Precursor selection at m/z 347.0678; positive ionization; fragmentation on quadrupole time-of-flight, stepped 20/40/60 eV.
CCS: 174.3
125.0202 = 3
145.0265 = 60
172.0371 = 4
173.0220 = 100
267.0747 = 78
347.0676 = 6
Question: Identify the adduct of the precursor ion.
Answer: [M+H]+
Question: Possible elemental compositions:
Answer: C14H13F3N2O3S (+1.8 ppm), C13H11N6O4P (+7.5 ppm), C12H21F2O3PS2 (-9.4 ppm), C12H21ClFO4PS (+10.0 ppm); 127 CHNOPSFCl formulas within 10 ppm
Question: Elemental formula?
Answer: C14H13F3N2O3S
Question: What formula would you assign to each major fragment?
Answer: 267.0747 C13H10F3N2O+; 145.0265 C7H4F3+
Question: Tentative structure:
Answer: CS(=O)(=O)C1(c2noc(-c3ccc(F)c(C(F)F)c3)n2)CCC1
